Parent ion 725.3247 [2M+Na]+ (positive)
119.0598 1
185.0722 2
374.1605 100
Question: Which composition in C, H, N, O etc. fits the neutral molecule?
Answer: C19H21N5O2
Question: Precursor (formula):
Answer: C38H42N10NaO4+
Question: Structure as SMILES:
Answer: COC1CC(c2ncc[nH]2)N(C(=O)c2ccc(-n3nccc3C)cc2)C1
Question: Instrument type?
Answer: Bruker timsTOF Pro 2
Question: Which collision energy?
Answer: 20/40/60 eV combined
Question: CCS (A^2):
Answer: 276.8
